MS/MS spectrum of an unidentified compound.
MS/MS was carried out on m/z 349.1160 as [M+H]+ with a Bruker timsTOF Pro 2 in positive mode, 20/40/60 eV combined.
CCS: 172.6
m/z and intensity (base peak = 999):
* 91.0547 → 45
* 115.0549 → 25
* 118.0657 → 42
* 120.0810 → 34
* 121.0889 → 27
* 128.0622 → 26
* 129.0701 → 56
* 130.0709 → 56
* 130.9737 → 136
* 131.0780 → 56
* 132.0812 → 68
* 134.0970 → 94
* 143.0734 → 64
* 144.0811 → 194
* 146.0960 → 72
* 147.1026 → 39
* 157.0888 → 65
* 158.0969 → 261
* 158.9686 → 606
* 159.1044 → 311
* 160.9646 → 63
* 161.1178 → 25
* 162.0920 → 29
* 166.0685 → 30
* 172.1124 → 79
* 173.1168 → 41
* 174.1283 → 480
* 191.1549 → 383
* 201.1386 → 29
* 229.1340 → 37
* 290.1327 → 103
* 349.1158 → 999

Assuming [M+H]+, what neutral mass results? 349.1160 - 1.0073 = 348.1087 Da.
Mass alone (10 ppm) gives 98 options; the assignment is C16H20N4OS2, error +2.5 ppm, RDBE 9.
Product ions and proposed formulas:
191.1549 C12H19N2+, loss of C4H2N2OS2
174.1283 C12H16N+, loss of C4H5N3OS2
172.1124 C12H14N+, loss of C4H7N3OS2
159.1044 C11H13N+, loss of C5H8N3OS2
158.9686 C4H3N2OS2+, loss of C12H18N2
158.0969 C11H12N+, loss of C5H9N3OS2
144.0811 C10H10N+, loss of C6H11N3OS2
134.0970 C9H12N+, loss of C7H9N3OS2
130.9737 C3H3N2S2+, loss of C13H18N2O
Spectrum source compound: CN(C)c1cccc(C2CCCN2C(=O)CSc2nncs2)c1, C16H20N4OS2.
